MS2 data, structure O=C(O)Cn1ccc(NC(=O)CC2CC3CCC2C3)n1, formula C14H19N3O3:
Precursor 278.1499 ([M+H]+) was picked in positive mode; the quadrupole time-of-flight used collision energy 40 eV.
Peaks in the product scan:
278.150 5 C14H20N3O3+
260.140 9 C14H18N3O2+
232.145 2 C13H18N3O+
166.062 8 C7H8N3O2+
152.046 3 C6H6N3O2+
142.062 36 C5H8N3O2+
109.102 13 C8H13+
96.056 100 C4H6N3+
95.086 19 C7H11+
CCS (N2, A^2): 171.4
